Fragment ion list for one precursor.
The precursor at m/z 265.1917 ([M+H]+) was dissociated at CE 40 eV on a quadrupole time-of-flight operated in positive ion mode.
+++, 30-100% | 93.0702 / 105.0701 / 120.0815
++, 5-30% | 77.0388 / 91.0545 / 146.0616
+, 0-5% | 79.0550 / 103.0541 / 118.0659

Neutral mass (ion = [M+H]+): 265.1917 - 1.0073 = 264.1844 Da.
With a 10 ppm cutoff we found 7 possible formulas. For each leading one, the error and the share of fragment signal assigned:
C8H24N8S -0.2 ppm, 2%
C15H24N2O2 +2.4 ppm, 98%
C13H29O3P -3.8 ppm, 0%
C10H25ClN6 +5.7 ppm, 2%
C8H21FN8O +8.3 ppm, 2%
C15H24N2O2 is favoured by the fragmentation data (+2.4 ppm; RDBE 5).
Fragment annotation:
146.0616 C9H8NO+, loss of C6H17NO
120.0815 C8H10N+, loss of C7H15NO2
105.0701 C8H9+, loss of C7H16N2O2
93.0702 C7H9+, loss of C8H16N2O2
91.0545 C7H7+, loss of C8H18N2O2; benzyl/tropylium
77.0388 C6H5+, loss of C9H20N2O2; phenyl
The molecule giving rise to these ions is CCOCc1ccccc1CNC(=O)NC(C)CC (C15H24N2O2).
